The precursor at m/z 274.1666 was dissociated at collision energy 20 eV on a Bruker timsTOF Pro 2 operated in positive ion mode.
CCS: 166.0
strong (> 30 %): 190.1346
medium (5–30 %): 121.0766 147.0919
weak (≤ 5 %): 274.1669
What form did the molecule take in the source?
[M+H]+
Formulas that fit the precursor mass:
C14H19N5O (+1.3 ppm), C14H27NS2 (+3.0 ppm), C13H24ClN3O (-5.4 ppm), C9H19F4N5 (+6.1 ppm), C13H23NO5 (+6.2 ppm); 9 CHNOPSFCl formulas within 10 ppm
Elemental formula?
C14H19N5O
The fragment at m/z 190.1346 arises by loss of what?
C3H4N2O
Functional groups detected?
tertiary amine; pyridine; piperazine
Elucidated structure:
Cc1noc(C(C)N2CCN(c3ccccn3)CC2)n1
